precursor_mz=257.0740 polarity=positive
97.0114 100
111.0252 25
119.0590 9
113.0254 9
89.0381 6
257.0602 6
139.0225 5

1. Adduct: [M+H]+
2. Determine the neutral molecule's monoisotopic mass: 256.0670
3. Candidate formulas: C14H12N2OS (-1.2 ppm), C11H10F6 (-7.6 ppm), C19H9F (-8.2 ppm), C13H17ClOS (-8.4 ppm); 25 CHNOPSFCl formulas within 10 ppm
4. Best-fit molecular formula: C14H12N2OS
5. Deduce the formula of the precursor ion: C14H13N2OS+
6. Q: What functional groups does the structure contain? amide; nitrile; benzene ring; thiophene
7. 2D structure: N#Cc1ccc(NC(=O)CCc2ccsc2)cc1
8. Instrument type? Bruker timsTOF Pro 2
9. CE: stepped 20/40/60 eV
10. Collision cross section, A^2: 162.5
